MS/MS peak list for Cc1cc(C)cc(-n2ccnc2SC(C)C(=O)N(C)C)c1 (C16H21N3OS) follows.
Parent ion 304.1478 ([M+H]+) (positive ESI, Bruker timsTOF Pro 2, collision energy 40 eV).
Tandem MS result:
125.0174|6%(C5H5N2S+) 172.1104|6% 173.1080|12%(C11H13N2+) 197.1076|5% 203.0643|7%(C11H11N2S+) 231.0959|100%(C13H15N2S+) 233.0932|6% 259.0904|6%(C14H15N2OS+)
